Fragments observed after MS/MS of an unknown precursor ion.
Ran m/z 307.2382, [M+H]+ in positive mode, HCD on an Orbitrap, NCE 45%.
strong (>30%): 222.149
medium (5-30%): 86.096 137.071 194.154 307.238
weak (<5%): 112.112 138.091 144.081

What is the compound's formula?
C18H30N2O2
Q: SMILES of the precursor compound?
CC12CCC(C(=O)NCCN3CCCCC3)(CC1=O)C2(C)C
